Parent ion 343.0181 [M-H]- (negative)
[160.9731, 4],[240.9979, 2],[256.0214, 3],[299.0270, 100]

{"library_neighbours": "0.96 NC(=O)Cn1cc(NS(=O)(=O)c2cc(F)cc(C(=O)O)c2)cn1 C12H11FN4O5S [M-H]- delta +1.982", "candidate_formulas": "C10H12Cl2F2N4O3 (-0.2 ppm), C11H12N4O5S2 (+1.4 ppm), C9H13ClN2O10 (-1.4 ppm), C9H11F6O5P (+1.6 ppm); 68 CHNOPSFCl formulas within 5 ppm", "formula": "C11H12N4O5S2", "fragments": "299.0270 C10H11N4O3S2-, 160.9731 C5H5O2S2-", "neutral_losses": "CO2 (carbon dioxide) to 299.0270", "smiles": "Cc1cc(S(=O)(=O)Nc2cnn(CC(N)=O)c2)sc1C(=O)O", "instrument": "Orbitrap ID-X", "collision_energy": "NCE 20%"}
